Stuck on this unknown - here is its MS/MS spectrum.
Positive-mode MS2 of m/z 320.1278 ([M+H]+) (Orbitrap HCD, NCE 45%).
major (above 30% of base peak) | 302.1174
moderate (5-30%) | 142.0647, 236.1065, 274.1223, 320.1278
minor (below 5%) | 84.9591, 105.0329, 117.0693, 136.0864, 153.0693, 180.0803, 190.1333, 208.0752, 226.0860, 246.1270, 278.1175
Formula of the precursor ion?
C20H18NO3+
Major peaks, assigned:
302.1174 C20H16NO2+, 274.1223 C19H16NO+, 236.1065 C16H14NO+, 226.0860 C14H12NO2+, 180.0803 C13H10N+
Peak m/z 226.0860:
C14H12NO2+
Which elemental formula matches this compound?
C20H17NO3
Which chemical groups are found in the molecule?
ketone, phenol, benzene ring, pyridine
Which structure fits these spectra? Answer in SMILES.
c1(C)c(O)c(C(C)=O)c(=O)n(-c2ccccc2)c1-c1ccccc1
